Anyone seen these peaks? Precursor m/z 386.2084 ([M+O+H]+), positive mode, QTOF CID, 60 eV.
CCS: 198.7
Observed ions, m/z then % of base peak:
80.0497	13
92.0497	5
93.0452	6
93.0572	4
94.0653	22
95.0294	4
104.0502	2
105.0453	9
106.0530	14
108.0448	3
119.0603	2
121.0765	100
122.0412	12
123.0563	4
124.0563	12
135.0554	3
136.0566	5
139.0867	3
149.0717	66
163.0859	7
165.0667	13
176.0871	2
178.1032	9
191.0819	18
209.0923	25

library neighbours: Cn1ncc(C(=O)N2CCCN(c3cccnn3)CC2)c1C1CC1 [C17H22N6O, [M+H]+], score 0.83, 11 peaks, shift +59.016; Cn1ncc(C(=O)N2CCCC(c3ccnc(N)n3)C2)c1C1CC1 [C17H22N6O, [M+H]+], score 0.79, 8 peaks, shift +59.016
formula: C21H27N3O3
rdbe: 10
smiles: CC1Cc2c(C(=O)N3CCC(Oc4ccccc4)CC3)nn(C)c2C(C)O1
